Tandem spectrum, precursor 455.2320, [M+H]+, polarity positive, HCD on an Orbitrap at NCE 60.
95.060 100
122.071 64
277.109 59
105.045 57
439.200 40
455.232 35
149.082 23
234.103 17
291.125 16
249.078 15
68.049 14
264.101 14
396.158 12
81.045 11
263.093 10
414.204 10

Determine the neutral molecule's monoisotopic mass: 454.2230. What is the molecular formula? C25H26N8O. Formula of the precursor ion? C25H27N8O+. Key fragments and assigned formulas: 439.200 C24H23N8O+, 396.158 C22H18N7O+, 291.125 C17H15N4O+, 277.109 C16H13N4O+, 263.093 C15H11N4O+, 149.082 C7H9N4+, 81.045 C4H5N2+. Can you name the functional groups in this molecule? amide, benzene ring, pyridine, imidazole, pyrazole. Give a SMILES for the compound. CCc1cc(C(N)=O)ccc1-n1nc(C(C)C)c2c(-n3cnc(-c4cnn(C)c4)c3)ccnc21.
